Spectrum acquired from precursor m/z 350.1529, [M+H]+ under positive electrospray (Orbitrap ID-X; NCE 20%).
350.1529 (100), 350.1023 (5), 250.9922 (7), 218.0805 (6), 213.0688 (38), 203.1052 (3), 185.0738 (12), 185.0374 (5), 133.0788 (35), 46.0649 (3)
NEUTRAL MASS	349.1460
FORMULA	C17H23N3O3S
FRAGMENTS	213.0688 C9H13N2O2S+; 185.0738 C8H13N2OS+; 133.0788 C5H13N2S+
RDBE	8
GROUPS	amide; lactam; thioether; benzene ring
SMILES	CCN=C1SC(C(=O)Nc2cccc(OCC)c2)CC(=O)N1CC
